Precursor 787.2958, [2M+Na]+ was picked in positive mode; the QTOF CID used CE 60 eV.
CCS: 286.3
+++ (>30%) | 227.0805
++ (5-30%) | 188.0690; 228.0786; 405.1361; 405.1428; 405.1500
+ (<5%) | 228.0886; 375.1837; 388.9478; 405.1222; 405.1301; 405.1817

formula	C21H22N2O5
smiles	COc1ccc(C(CC(=O)O)NC(=O)c2ccc3c(c2)CCN3C(C)=O)cc1
